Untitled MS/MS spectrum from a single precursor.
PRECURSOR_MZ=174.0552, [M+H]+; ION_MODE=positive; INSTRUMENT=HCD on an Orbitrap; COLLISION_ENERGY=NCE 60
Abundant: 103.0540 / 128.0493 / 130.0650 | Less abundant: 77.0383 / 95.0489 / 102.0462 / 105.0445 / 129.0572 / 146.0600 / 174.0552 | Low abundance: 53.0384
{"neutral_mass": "173.0477", "precursor_ion": "C10H8NO2+", "fragments": "146.0600 C9H8NO+, 130.0650 C9H8N+, 129.0572 C9H7N+, 128.0493 C9H6N+, 77.0383 C6H5+", "neutral_losses": "CO (carbon monoxide) to 146.0600; CO2 (carbon dioxide) to 130.0650; CH2O2 (formic acid (or H2O + CO)) to 128.0493", "diagnostic_ions": "77.0383 = phenyl", "formula": "C10H7NO2", "rdbe": "8", "groups": "carboxylic acid, benzene ring, pyridine", "name": "Quinoline-6-carboxylic acid", "smiles": "O=C(O)c1ccc2ncccc2c1"}
